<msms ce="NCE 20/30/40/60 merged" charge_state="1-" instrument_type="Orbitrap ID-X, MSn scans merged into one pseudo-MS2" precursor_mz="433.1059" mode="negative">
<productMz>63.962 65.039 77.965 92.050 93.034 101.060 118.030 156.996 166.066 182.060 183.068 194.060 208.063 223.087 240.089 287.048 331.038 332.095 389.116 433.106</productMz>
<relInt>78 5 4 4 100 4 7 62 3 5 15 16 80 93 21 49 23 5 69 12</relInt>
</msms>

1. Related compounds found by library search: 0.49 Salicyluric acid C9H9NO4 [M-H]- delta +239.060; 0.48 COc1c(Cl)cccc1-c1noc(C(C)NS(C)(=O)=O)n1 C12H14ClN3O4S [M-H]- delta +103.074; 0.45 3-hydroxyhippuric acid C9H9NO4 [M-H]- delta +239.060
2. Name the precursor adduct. [M-H]-
3. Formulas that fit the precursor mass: C20H19FN2O8 (+1.5 ppm), C29H19FOS (-2.0 ppm), C20H22N2O7S (-3.7 ppm); 139 CHNOPSFCl formulas within 5 ppm
4. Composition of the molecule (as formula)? C20H22N2O7S
5. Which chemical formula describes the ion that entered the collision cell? C20H21N2O7S-
6. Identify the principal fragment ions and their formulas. 389.116 C19H21N2O5S-; 287.048 C14H11N2O3S-; 156.996 C6H5O3S-; 93.034 C6H5O-; 63.962 O2S-
7. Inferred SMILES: CC(C)(C)C(=O)Oc1ccc(S(=O)(=O)Nc2ccccc2C(=O)NCC(=O)O)cc1
8. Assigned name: Sivelestat
